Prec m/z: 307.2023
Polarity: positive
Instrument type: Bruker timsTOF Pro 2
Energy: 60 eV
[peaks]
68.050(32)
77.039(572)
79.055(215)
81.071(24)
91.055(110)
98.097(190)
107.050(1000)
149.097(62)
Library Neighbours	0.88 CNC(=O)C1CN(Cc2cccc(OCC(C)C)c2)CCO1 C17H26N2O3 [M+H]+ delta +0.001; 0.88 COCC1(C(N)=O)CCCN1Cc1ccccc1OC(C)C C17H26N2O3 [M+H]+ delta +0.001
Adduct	[M+H]+
Neutral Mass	306.1943
Candidate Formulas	C14H27FN2O4 (-1.5 ppm), C17H26N2O3 (+2.2 ppm), C16H31ClO3 (-3.8 ppm), C12H27ClN6O (+5.0 ppm), C15H23FN6 (-5.9 ppm); 14 CHNOPSFCl formulas within 10 ppm
Formula	C17H26N2O3
Name	3-(1-hydroxyethyl)-N-[(3-propoxyphenyl)methyl]pyrrolidine-1-carboxamide
Smiles	CCCOc1cccc(CNC(=O)N2CCC(C(C)O)C2)c1
